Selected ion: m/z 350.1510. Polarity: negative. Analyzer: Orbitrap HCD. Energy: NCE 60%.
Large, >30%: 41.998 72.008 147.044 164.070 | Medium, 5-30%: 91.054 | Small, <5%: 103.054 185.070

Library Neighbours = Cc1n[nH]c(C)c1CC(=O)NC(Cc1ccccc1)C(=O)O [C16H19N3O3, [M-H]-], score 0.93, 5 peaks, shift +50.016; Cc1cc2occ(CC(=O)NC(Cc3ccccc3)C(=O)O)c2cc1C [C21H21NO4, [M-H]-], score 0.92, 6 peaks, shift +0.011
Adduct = [M-H]-
Candidate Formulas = C20H21N3O3 (0.0 ppm), C15H24F3N3OS (-2.7 ppm), C14H27Cl2N5O (-2.8 ppm); 27 CHNOPSFCl formulas within 5 ppm
Formula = C20H21N3O3
Fragments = 41.998 CNO-
Smiles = Cn1cnc2cc(CCC(=O)NC(Cc3ccccc3)C(=O)O)ccc21
